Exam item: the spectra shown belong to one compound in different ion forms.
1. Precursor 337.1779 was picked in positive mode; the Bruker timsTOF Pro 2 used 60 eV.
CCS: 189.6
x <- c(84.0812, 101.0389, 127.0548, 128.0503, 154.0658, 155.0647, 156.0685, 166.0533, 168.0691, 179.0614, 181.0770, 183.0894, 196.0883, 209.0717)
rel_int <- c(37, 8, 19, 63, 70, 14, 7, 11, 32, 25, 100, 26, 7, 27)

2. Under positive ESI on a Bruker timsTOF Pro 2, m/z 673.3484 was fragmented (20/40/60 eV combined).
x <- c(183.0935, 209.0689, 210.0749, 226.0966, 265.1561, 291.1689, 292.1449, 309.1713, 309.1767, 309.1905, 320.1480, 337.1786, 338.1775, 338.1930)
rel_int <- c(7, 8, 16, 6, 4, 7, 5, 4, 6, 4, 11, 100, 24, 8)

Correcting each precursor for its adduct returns 336.1706 from 337.1779 as [M+H]+; 336.1706 from 673.3484 as [2M+H]+.
Question: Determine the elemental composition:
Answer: C18H20N6O
Question: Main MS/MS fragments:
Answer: from the [2M+H]+ precursor, 337.1786 C18H21N6O+; 320.1480 C18H18N5O+
Question: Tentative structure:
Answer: Cc1c(C(=O)N2CCCC2CN)nnn1-c1cccc2ncccc12
